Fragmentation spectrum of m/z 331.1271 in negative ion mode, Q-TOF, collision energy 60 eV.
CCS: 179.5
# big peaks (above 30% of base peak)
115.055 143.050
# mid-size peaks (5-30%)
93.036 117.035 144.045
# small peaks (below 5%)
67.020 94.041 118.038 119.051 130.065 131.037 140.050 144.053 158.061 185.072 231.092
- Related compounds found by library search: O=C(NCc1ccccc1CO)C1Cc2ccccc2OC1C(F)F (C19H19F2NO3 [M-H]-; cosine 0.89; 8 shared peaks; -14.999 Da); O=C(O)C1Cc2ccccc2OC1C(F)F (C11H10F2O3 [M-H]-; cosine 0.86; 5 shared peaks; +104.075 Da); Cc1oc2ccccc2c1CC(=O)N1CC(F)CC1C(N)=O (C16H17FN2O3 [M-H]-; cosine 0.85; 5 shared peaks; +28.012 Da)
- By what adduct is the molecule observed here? [M-H]-
- Neutral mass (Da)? 332.1336
- Possible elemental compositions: C15H19F3N2O3 (-1.2 ppm), C18H18F2N2O2 (+2.2 ppm), C16H23F2O3P (-2.7 ppm), C23H21Cl (+3.6 ppm), C13H16F4N6 (-8.7 ppm); 62 CHNOPSFCl formulas within 10 ppm
- what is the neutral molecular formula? C18H18F2N2O2
- Annotate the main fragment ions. 144.045 C9H6NO-, 143.050 C10H7O-, 117.035 C8H5O-, 115.055 C9H7-
- Structure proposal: Cc1ccnc(CNC(=O)C2Cc3ccccc3OC2C(F)F)c1
